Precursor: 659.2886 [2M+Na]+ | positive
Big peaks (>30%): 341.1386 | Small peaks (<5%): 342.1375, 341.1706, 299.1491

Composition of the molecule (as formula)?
C16H19FN4O2
Which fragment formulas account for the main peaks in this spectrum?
341.1386 C16H19FN4NaO2+
Instrument:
Bruker timsTOF Pro 2
CE:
60 eV
Collision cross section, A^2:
244.4
